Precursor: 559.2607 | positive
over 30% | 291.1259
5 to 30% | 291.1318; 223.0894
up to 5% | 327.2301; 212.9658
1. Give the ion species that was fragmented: [2M+Na]+
2. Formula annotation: C12H20N4OS
3. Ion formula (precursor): C24H40N8NaO2S2+
4. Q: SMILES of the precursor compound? CC(Sc1nnc[nH]1)C(=O)NC1CCCCCC1
5. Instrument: Bruker timsTOF Pro 2
6. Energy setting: 60 eV
7. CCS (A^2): 237.1
